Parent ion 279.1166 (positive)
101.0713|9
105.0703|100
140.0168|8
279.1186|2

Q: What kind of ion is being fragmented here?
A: [M+H]+
Q: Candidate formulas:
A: C7H18N8S2 (-0.9 ppm), C8H17F3N2O5 (+1.3 ppm), C14H18N2O2S (+1.5 ppm), C12H20FO4P (+3.6 ppm), C16H19ClO2 (+7.1 ppm); 27 CHNOPSFCl formulas within 10 ppm
Q: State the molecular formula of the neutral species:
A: C14H18N2O2S
Q: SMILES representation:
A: Cc1cccc(CSCC(=O)N2CCNC(=O)C2)c1
Q: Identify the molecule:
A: 4-(2-{[(3-methylphenyl)methyl]sulfanyl}acetyl)piperazin-2-one
Q: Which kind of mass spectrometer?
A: Bruker timsTOF Pro 2
Q: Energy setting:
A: 20 eV
Q: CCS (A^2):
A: 158.6
